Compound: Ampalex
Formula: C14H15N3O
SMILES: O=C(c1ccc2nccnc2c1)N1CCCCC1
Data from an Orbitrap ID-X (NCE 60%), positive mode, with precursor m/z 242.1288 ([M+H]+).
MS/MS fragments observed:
41.039 5
69.070 16
84.081 2
112.076 2
120.044 3
129.045 15
131.060 2
147.055 65
157.040 100
157.052 28
